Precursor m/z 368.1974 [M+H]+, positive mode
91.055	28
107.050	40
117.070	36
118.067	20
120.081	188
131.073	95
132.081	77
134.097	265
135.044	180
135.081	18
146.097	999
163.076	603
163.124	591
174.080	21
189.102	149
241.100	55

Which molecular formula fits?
C21H25N3O3
Composition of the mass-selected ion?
C21H26N3O3+
Neutral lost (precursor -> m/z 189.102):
C10H13NO2
Inferred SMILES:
CN1CCN(C(=O)NCc2cccc3c2OCCCO3)Cc2ccccc21
Instrument:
Bruker timsTOF Pro 2
Energy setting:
40 eV
Collision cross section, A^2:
181.5
